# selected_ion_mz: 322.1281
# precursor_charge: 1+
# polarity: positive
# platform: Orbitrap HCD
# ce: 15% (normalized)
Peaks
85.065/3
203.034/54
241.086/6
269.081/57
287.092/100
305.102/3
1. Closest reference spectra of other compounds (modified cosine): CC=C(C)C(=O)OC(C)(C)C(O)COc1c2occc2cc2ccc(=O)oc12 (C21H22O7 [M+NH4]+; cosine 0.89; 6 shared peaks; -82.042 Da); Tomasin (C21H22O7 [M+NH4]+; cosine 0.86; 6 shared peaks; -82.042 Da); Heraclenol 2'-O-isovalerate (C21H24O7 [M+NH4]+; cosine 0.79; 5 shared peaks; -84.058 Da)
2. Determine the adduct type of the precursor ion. [M+NH4]+
3. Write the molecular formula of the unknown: C16H16O6
4. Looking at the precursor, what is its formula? C16H20NO6+
5. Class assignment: Coumarins and derivatives / Furanocoumarins
6. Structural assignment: CC(C)(O)C(O)COc1c2occc2cc2ccc(=O)oc12
7. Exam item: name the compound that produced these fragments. Heraclenol
